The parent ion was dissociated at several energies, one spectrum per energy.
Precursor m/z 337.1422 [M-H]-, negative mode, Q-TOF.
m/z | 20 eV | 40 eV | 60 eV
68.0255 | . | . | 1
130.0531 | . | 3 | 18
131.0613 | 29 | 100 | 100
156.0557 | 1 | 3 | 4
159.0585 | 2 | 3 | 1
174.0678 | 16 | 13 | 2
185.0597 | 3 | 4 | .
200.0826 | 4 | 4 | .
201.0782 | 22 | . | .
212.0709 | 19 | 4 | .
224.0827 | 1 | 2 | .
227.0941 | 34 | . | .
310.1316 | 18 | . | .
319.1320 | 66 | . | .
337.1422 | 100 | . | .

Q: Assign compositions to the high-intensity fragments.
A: 319.1320 C17H15N6O-; 310.1316 C16H16N5O2-; 227.0941 C12H11N4O-; 201.0782 C10H9N4O-; 174.0678 C9H8N3O-
Q: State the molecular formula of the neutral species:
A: C17H18N6O2
Q: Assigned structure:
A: C(=O)(NC1CC(O)C1n1cccn1)c1cc(C)ccc1-n1cnnc1
